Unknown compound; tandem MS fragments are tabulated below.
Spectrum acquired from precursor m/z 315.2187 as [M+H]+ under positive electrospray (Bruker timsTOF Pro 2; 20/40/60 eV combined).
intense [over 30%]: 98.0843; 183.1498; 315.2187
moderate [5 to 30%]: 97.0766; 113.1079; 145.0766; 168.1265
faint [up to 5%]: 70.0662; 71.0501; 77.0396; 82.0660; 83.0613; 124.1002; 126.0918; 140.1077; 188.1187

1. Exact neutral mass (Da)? 314.2107
2. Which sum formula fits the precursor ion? C18H27N4O+
3. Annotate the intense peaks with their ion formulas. 183.1498 C10H19N2O+, 168.1265 C9H16N2O+, 145.0766 C9H9N2+, 113.1079 C6H13N2+, 98.0843 C5H10N2+, 97.0766 C5H9N2+, 83.0613 C4H7N2+, 70.0662 C4H8N+
4. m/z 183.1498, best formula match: C10H19N2O+
5. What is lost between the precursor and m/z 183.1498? C8H8N2
6. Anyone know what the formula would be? C18H26N4O
7. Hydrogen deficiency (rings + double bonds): 8
8. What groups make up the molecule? tertiary amine; benzene ring; piperazine; imidazole
9. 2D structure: N1(Cc2nc3ccccc3n2C)CCN(CC2CCCO2)CC1
